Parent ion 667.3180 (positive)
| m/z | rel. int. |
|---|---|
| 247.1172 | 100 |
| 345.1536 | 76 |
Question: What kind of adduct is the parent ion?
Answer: [2M+Na]+
Question: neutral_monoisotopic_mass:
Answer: 322.1641
Question: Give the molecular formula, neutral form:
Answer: C15H22N4O4
Question: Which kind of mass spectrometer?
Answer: Bruker timsTOF Pro 2
Question: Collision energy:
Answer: 40 eV
Question: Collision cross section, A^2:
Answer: 274.3
